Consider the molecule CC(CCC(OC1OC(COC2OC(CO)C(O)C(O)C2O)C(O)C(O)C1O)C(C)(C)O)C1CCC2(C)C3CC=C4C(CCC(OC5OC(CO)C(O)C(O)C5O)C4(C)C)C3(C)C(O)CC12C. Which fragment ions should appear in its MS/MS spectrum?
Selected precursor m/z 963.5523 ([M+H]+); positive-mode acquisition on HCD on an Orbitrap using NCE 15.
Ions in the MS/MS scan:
459.383 38
441.374 86
423.364 96
325.114 69 C12H21O10+
207.174 18
187.148 20
163.060 55 C6H11O5+
145.050 100 C6H9O4+
127.039 32 C6H7O3+
85.028 53 C4H5O2+
